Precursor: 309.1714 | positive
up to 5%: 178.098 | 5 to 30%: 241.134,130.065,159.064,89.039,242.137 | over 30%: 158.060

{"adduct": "[M+H]+", "candidate_formulas": "C18H20N4O (+1.3 ppm), C13H20F4N4 (+5.6 ppm), C12H25ClN4O3 (+8.5 ppm); 24 CHNOPSFCl formulas within 10 ppm", "formula": "C18H20N4O", "smiles": "Cn1c(C(=O)N2CCCC2Cn2cccn2)cc2ccccc21", "instrument": "Bruker timsTOF Pro 2", "collision_energy": "40 eV", "ccs": "175.8"}
